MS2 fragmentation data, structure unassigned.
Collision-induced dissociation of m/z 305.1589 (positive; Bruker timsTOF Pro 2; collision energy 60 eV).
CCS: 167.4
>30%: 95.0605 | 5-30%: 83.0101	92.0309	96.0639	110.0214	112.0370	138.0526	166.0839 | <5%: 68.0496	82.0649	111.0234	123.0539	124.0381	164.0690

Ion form [M+H]+; neutral M computed as 305.1589 - 1.0073 = 304.1516.
Candidate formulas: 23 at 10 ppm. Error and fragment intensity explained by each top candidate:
C13H19F3N4O +1.7 ppm, 99%
C9H21N8O2P -2.9 ppm, 97%
C15H20N4O3 -6.3 ppm, 97%
Fragments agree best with C13H19F3N4O, which has 5 rings plus double bonds and a +1.7 ppm error.
Product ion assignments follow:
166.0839 C7H11F3N+, loss of C6H9N3O
138.0526 C5H7F3N+, loss of C8H13N3O
112.0370 C3H5F3N+, loss of C10H15N3O
110.0214 C3H3F3N+, loss of C10H17N3O
95.0605 C5H7N2+, loss of C8H13F3N2O
92.0309 C3H4F2N+, loss of C10H16FN3O
83.0101 C2H2F3+, loss of C11H18N4O
82.0649 C5H8N+, loss of C8H12F3N3O
68.0496 C4H6N+, loss of C9H14F3N3O
Result: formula C13H19F3N4O, SMILES Cn1cc(CC(=O)NC2CCN(CC(F)(F)F)CC2)cn1
